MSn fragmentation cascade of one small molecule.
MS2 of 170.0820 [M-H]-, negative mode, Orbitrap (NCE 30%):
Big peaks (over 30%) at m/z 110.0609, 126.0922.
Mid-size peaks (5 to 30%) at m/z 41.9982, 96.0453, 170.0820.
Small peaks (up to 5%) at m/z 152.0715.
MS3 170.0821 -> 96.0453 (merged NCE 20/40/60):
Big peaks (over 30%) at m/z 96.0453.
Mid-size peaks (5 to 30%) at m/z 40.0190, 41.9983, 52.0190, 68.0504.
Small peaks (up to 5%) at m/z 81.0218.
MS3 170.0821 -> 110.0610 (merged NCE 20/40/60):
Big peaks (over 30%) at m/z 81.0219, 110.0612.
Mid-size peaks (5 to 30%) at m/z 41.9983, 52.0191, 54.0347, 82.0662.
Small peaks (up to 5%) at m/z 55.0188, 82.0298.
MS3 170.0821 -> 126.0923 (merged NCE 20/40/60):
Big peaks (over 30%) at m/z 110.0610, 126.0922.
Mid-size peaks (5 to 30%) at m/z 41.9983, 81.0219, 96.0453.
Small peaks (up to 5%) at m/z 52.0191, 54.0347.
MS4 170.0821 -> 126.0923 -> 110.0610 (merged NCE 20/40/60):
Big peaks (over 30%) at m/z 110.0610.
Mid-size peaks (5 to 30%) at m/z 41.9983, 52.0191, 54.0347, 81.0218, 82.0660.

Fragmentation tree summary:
C8H12NO3- -(C3H6O2)-> C5H6NO-
C8H12NO3- -(C2H4O2)-> C6H8NO-
C8H12NO3- -(CO2)-> C7H12NO- -(CH4)-> C6H8NO-
Question: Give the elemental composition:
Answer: C8H13NO3
Question: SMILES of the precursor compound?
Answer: CC1(CCC(=O)O)CCC(=O)N1
